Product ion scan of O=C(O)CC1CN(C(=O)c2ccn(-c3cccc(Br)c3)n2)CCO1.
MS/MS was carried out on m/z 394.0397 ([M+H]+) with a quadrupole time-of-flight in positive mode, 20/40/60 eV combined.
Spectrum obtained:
strong (>30%): 248.966 [C10H6BrN2O+]
medium (5-30%): 115.042 142.053 [C9H6N2+] 334.019 [C14H13BrN3O2+] 394.041 [C16H17BrN3O4+]
weak (<5%): 110.060 [C6H8NO+] 376.029 [C16H15BrN3O3+]
